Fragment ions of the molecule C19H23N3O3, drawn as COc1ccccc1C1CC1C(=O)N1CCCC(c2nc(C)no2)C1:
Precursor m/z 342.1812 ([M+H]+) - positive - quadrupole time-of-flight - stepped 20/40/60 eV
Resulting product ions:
strong (>30%): 175.0761 160.0526 168.1138 342.1818
medium (5-30%): 147.0811 131.0498 91.0548 115.0548 132.0573 144.0576 139.0872 127.0549 157.0656
weak (<5%): 117.0704 143.0496 128.0621 107.0499 194.0932 104.0624 142.0420
